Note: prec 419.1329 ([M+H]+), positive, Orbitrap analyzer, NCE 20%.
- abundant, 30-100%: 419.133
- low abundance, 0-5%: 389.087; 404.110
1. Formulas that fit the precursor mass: C21H22O9 (-1.8 ppm), C16H26Cl2F6O (-2.1 ppm), C14H19F5N4O5 (-4.6 ppm); 109 CHNOPSFCl formulas within 5 ppm
2. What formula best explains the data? C21H22O9
3. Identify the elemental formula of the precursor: C21H23O9+
4. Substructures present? phenol; methoxy; benzene ring
5. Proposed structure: c12oc(-c3cc(OC)c(OC)c(OC)c3)cc(=O)c1c(O)c(OC)c(OC)c2OC
6. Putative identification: Gardenin A
